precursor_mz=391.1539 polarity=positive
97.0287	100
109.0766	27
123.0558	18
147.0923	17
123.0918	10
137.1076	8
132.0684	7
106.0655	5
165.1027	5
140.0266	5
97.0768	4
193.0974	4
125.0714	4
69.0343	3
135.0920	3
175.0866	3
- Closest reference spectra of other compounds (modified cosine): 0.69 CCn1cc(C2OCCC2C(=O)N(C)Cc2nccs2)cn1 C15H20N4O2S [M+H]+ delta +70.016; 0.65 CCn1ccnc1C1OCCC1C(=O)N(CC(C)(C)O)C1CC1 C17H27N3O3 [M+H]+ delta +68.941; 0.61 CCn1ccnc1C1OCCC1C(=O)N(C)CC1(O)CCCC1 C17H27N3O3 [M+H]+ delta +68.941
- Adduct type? [M+H]+
- Suggest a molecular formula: C19H23ClN4O3
- Can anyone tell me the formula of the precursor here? C19H24ClN4O3+
- Annotated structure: Cc1c(C2OCCC2C(=O)N(C)CC(=O)Nc2cccc(Cl)c2)cnn1C
- Instrument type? Bruker timsTOF Pro 2
- Energy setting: 60 eV
- CCS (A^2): 184.1
